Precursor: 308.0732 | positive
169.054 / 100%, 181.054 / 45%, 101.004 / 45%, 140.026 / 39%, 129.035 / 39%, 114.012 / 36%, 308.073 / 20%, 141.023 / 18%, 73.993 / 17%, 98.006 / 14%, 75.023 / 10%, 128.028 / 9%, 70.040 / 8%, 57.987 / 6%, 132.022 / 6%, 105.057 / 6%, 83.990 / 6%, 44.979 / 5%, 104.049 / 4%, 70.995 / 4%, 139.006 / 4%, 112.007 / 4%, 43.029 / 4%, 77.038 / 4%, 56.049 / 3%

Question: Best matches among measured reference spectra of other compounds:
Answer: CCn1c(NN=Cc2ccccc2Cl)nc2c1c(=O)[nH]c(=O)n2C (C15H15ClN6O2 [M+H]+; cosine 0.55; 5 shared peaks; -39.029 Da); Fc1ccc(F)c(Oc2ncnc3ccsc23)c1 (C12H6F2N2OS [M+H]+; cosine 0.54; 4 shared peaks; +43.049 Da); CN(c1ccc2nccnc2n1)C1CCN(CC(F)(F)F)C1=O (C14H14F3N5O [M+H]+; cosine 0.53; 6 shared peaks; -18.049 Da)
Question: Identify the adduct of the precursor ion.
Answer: [M+H]+
Question: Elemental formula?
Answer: C13H14ClN5S
Question: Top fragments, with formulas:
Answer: 181.054 C7H9N4S+; 169.054 C6H9N4S+; 141.023 C4H5N4S+; 140.026 C7H7ClN+; 129.035 C4H7N3S+; 128.028 C4H6N3S+; 105.057 C7H7N+; 75.023 C6H3+
Question: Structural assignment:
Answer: CCn1c(CNc2ccc(Cl)cc2)nnc1SCC#N
Question: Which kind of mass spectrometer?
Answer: Orbitrap ID-X, MSn scans merged into one pseudo-MS2
Question: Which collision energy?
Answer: NCE 20/30/40/60 merged
